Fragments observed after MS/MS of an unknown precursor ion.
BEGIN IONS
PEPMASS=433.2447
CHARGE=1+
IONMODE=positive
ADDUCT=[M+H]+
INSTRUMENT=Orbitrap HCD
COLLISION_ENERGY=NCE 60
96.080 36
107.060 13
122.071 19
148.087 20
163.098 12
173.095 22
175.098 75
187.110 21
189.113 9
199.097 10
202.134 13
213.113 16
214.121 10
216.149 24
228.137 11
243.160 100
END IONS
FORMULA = C23H28N8O
GROUPS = piperidine, pyrazole, pyrimidine
SMILES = Cc1cc(N2CCC(COc3cc(-n4nc(C)cc4C)ncn3)CC2)n2nc(C)cc2n1
